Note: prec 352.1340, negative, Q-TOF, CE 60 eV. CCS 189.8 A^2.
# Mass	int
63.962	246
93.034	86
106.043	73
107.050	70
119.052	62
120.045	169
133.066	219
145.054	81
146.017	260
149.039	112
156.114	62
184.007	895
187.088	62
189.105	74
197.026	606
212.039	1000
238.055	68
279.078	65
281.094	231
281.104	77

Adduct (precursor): [M-H]-
Composition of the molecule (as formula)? C16H23N3O4S
Annotated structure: CCNC(=O)N1CCC(NS(=O)(=O)c2ccc3c(c2)CCCO3)C1
